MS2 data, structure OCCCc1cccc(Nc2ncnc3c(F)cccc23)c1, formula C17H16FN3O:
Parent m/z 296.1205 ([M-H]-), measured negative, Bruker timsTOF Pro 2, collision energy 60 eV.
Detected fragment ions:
142.0407 247
162.0466 153
175.0876 24
229.0660 25
230.0719 67
231.0783 48
236.0627 31
244.0889 58
248.0635 92
249.0718 617
250.0784 999
251.0866 358
258.1038 25
262.0791 76
264.0957 217
278.1079 23
CCS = 168.1
